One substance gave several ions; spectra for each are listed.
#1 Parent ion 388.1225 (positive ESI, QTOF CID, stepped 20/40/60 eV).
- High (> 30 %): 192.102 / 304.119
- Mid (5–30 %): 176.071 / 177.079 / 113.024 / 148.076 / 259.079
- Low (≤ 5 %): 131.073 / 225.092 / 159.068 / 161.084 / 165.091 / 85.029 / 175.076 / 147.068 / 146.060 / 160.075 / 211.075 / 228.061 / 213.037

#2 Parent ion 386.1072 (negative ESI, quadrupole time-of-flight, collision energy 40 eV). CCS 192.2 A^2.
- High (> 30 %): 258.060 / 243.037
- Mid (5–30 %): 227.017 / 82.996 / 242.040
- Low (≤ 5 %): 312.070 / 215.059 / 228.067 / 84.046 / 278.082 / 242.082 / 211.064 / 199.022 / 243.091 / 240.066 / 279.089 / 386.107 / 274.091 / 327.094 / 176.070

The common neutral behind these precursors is 387.1152 from 388.1225 as [M+H]+; 387.1145 from 386.1072 as [M-H]-.
- Composition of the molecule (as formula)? C20H21NO5S
- Major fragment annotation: from the [M+H]+ precursor, 304.119 C16H18NO5+; 192.102 C11H14NO2+; 177.079 C10H11NO2+; 176.071 C10H10NO2+; 113.024 C5H5O3+
- Which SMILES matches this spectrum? COc1cc2c(cc1OC)C(c1cccs1)N(C(=O)C1CC1C(=O)O)CC2
